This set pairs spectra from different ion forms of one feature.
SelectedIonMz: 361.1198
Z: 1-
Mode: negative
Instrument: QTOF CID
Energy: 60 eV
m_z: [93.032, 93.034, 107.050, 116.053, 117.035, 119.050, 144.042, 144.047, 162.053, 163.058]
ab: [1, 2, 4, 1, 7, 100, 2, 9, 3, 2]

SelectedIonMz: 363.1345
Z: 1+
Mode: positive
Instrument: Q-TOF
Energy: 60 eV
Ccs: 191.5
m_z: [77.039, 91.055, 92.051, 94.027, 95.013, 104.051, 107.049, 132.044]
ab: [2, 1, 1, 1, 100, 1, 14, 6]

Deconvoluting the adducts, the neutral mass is 362.1271 from 361.1198 as [M-H]-; 362.1272 from 363.1345 as [M+H]+.
Which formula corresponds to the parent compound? C21H18N2O4
Can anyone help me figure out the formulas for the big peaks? from the [M-H]- precursor, 144.047 C9H6NO-, 119.050 C8H7O-, 117.035 C8H5O-, 107.050 C7H7O-
Proposed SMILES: O=C(Nc1ccc(CNC(=O)C2Cc3ccccc3O2)cc1)c1ccco1
